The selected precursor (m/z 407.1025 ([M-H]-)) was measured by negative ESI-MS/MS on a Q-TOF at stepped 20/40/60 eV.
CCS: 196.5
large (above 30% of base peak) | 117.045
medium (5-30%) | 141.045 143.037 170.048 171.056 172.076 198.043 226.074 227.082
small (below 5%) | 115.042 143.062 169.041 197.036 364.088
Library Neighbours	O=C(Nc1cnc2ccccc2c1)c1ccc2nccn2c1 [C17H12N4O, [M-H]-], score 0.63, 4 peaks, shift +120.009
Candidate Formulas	C12H27Cl2N4O5P (+0.4 ppm), C20H17ClN6O2 (-0.9 ppm), C13H16F4N8OS (-1.5 ppm), C13H30ClN2O4PS2 (+6.0 ppm); 212 CHNOPSFCl formulas within 10 ppm
Formula	C20H17ClN6O2
Smiles	CCc1onc(-c2ccccc2Cl)c1C(=O)NCc1nnnn1-c1ccccc1
Name	3-(2-chlorophenyl)-5-ethyl-N-[(1-phenyl-1H-1,2,3,4-tetrazol-5-yl)methyl]-1,2-oxazole-4-carboxamide
